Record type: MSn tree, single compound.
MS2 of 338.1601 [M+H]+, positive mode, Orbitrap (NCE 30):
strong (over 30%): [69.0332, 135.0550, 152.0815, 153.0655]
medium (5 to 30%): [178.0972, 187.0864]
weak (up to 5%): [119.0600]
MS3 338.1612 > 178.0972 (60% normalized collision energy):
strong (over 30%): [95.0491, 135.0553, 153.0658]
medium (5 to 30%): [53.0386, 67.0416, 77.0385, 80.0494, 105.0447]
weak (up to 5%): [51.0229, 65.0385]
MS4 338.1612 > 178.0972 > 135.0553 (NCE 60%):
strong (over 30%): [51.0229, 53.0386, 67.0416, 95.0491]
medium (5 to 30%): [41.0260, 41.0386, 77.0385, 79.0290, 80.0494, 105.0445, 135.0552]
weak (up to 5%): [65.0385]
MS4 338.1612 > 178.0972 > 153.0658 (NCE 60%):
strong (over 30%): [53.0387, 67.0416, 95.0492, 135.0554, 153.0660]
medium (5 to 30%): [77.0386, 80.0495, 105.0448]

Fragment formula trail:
C18H20N5O2+ -(C9H8N2O)-> C9H12N3O+ -(C2H5N)-> C7H7N2O+
Formula	C18H19N5O2
Smiles	CC(Cc1nc(-c2ccccc2)no1)NC(=O)c1n[nH]c2c1CCC2
